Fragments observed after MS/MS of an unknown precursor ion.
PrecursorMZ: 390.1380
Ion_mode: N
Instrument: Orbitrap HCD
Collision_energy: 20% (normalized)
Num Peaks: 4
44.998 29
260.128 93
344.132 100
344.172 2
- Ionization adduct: [M+HCOO]-
- Losses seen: CH2O2 (formic acid from the adduct) to 344.132
- Molecular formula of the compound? C19H23NO3S
- Can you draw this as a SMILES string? c1ccsc1C(C)(O)CNC(=O)C1(c2ccccc2)CCOCC1
